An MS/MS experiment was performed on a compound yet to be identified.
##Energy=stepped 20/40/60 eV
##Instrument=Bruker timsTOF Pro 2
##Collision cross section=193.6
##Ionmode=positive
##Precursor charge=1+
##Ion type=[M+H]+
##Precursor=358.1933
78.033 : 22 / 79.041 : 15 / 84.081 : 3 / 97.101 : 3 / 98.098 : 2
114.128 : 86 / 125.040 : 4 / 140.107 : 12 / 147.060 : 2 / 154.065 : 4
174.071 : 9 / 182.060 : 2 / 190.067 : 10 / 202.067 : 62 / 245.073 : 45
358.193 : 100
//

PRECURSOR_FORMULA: C20H25FN3O2+
Fragmentation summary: 245.073 C13H10FN2O2+, 202.067 C12H9FNO+, 114.128 C7H16N+, 79.041 C5H5N+, 78.033 C5H4N+
What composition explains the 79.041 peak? C5H5N+
Predicted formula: C20H24FN3O2
Identity: N-{[3-fluoro-4-(pyridin-3-yloxy)phenyl]methyl}-4-methylazepane-1-carboxamide
What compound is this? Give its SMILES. CC1CCCN(C(=O)NCc2ccc(Oc3cccnc3)c(F)c2)CC1
